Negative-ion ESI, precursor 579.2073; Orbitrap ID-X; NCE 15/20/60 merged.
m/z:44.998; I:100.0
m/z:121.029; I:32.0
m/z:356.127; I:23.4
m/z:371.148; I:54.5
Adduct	[M+HCOO]-
Neutral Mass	534.2101
Formula	C27H34O11
Fragments	371.148 C21H23O6-, 121.029 C7H5O2-, 44.998 CHO2-
Class	Lignan glycosides
Np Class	Shikimates and Phenylpropanoids; Lignans
Smiles	c1(C2OCC3C(c4ccc(OC)c(OC)c4)OCC23)ccc(OC2OC(CO)C(O)C(O)C2O)c(OC)c1
Name	Phillyrin
Main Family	Oleaceae
